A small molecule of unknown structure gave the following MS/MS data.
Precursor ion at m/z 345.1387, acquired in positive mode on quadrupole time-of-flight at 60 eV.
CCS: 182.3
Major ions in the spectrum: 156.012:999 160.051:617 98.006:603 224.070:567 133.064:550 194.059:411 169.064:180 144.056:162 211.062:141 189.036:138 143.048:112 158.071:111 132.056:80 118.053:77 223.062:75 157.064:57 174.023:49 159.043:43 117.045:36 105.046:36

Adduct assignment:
[M+H]+
Computed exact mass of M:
344.1307
Precursor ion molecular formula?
C17H21N4O2S+
Interpreted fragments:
160.051 C8H6N3O+; 156.012 C6H6NO2S+; 98.006 C4H4NS+
Which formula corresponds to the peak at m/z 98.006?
C4H4NS+
Fragment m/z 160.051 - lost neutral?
C9H15NOS
What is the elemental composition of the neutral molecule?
C17H20N4O2S
Hydrogen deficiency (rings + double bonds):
10
Annotated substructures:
amide; methoxy; benzene ring; imidazole; thiazole
Inferred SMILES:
c1(COC)nc(C(=O)Nc2nc3ccccc3n2C(C)(C)C)cs1
